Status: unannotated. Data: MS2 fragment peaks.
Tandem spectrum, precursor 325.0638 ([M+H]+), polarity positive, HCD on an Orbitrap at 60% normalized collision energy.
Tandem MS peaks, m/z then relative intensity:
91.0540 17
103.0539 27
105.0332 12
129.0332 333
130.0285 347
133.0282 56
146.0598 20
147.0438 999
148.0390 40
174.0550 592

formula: C17H12N2O3S
smiles: O=C1c2ccccc2C(=O)N1CCSc1nc2ccccc2o1
